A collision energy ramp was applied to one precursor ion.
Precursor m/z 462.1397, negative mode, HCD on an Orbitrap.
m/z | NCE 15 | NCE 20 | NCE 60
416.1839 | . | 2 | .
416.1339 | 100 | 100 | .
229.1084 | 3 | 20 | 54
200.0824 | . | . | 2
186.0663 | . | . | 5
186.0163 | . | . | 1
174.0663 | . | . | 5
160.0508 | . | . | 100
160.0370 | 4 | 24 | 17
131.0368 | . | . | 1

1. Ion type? [M+HCOO]-
2. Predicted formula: C20H18F3N5O2
3. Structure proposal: O=C(Nc1ccc(C(F)(F)F)cc1)N1CCN(c2ccc(-c3ccco3)nn2)CC1
